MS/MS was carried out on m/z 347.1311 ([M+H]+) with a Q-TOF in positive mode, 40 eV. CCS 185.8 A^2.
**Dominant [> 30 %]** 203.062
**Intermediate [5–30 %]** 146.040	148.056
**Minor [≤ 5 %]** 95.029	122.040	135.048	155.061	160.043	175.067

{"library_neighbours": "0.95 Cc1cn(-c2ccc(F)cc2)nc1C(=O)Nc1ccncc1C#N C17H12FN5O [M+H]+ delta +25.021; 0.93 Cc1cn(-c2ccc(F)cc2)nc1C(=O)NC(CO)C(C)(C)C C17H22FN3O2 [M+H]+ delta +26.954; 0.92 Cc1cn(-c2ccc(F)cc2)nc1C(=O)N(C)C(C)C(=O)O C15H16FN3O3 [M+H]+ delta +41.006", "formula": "C20H15FN4O", "precursor_ion": "C20H16FN4O+", "groups": "amide; nitrile; benzene ring; pyrazole; aryl fluoride", "smiles": "c1c(C#N)ccc2c1N(C(=O)c1nn(-c3ccc(F)cc3)cc1C)CC2"}
